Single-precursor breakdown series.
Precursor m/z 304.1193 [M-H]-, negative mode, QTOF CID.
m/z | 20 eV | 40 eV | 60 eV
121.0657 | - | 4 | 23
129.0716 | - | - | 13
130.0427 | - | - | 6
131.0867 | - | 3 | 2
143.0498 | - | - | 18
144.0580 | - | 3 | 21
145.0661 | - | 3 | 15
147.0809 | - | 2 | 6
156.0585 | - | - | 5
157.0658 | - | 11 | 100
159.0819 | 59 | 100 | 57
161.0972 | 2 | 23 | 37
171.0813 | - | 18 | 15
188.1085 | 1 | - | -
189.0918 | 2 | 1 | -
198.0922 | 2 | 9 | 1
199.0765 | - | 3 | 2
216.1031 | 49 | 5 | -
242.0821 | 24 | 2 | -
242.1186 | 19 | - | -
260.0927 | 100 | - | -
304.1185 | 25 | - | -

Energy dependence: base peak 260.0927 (C14H14NO4-) at low CE -> 157.0658 (C11H9O-) at high CE.
Question: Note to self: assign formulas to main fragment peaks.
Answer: 260.0927 C14H14NO4-; 242.1186 C15H16NO2-; 242.0821 C14H12NO3-; 216.1031 C13H14NO2-; 171.0813 C12H11O-; 161.0972 C11H13O-; 159.0819 C11H11O-; 157.0658 C11H9O-
Question: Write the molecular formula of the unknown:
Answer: C16H19NO5
Question: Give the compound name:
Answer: (2S,3R)-3-hydroxy-2-[(3,4,7-trimethyl-1-benzofuran-2-yl)formamido]butanoic acid
Question: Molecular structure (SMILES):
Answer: Cc1ccc(C)c2c(C)c(C(=O)NC(C(=O)O)C(C)O)oc12
